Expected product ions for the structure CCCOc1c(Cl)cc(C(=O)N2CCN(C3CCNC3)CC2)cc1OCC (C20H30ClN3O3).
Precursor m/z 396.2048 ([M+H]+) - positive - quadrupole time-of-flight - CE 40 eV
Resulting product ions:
ProductMz:
199.0160; 170.9847; 241.0630; 242.0618; 142.9898
Abundance:
100; 27; 12; 2; 2
assignment:
C9H8ClO3+; -; C12H14ClO3+; -; -
